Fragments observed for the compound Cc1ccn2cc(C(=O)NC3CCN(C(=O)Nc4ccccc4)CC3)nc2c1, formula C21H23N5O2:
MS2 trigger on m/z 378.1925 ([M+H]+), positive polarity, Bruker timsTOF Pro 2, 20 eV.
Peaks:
158.072 : 13 = C9H8N3+; 241.145 : 11 = C14H17N4+; 259.156 : 7 = C14H19N4O+; 285.135 : 100 = C15H17N4O2+; 378.193 : 80 = C21H24N5O2+
Ion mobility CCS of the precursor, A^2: 181.4
